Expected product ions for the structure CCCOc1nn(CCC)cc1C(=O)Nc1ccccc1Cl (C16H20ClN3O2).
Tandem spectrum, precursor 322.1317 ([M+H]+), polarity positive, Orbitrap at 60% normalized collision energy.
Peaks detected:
Minor (0-5%): [43.054 [C3H7+] 85.039 128.025]
Intermediate (5-30%): [142.017 168.032]
Dominant (30-100%): [111.019 153.066 [C7H9N2O2+]]
